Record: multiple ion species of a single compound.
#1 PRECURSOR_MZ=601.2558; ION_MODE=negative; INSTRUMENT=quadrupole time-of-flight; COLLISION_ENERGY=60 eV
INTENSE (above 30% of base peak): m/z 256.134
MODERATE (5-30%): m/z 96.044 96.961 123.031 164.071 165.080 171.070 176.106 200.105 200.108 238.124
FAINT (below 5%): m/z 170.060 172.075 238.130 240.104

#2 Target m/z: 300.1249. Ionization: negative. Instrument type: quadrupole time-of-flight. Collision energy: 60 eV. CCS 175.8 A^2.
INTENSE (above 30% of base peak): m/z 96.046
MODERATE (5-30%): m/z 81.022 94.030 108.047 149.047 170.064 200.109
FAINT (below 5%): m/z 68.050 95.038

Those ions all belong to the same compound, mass 301.1315 from 601.2558 as [2M-H]-, 301.1322 from 300.1249 as [M-H]-.
Q: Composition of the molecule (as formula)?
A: C17H19NO4
Q: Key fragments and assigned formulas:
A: from the [M-H]- precursor, 170.064 C11H8NO-, 108.047 C6H6NO-, 96.046 C5H6NO-, 95.038 C5H5NO-, 94.030 C5H4NO-
Q: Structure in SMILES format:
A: CC(C)(Cc1ccccc1)C(=O)NCc1ccc(C(=O)O)o1
